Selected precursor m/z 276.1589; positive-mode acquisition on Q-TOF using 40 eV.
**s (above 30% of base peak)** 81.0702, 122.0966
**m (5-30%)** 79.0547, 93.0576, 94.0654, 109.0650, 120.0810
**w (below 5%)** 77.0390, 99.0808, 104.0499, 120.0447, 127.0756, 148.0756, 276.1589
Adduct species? [M+H]+
Formula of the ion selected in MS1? C16H22NO3+
Give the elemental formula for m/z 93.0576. C6H7N+
Interpret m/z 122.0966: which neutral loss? C8H10O3
So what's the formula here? C16H21NO3
How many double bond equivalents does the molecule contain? 7
Structure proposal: CCN(C(=O)C1CCC(C(=O)O)CC1)c1ccccc1
Common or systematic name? (1r,4r)-4-[ethyl(phenyl)carbamoyl]cyclohexane-1-carboxylic acid
